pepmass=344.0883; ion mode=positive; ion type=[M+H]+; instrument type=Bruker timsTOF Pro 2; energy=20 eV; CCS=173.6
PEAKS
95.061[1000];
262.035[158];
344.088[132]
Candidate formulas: C14H15F2N3O3S (+2.3 ppm), C14H18NO7P (-3.1 ppm), C12H17F3NO5P (+4.0 ppm), C8H16Cl2FN9O (-8.4 ppm); 89 CHNOPSFCl formulas within 10 ppm
Molecular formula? C14H15F2N3O3S
Which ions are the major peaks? 262.035 C10H10F2NO3S+, 95.061 C5H7N2+
Propose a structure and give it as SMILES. c1c(S(=O)(=O)CC(=O)N(C)Cc2cnn(C)c2)ccc(F)c1F
